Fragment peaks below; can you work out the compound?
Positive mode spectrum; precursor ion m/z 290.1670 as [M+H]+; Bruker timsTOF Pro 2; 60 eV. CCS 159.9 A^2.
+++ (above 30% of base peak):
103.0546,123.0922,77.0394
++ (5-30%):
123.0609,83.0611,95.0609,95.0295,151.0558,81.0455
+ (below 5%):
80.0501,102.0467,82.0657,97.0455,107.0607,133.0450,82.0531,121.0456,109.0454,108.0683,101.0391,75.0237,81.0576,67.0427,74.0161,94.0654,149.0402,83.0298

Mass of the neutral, [M+H]+ basis: 290.1670 - 1.0073 = 289.1597 Da
formula_candidates=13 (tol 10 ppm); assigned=C16H20FN3O; error=+2.4 ppm; rdbe=8
The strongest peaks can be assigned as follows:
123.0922 C7H11N2+, loss of C9H10FNO
123.0609 C8H8F+, loss of C8H13N3O
103.0546 C8H7+, loss of C8H14FN3O
95.0295 C6H4F+, loss of C10H17N3O
83.0611 C4H7N2+, loss of C12H14FNO
These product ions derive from CCC(NC1CCOc2ccc(F)cc21)c1nccn1C, molecular formula C16H20FN3O.
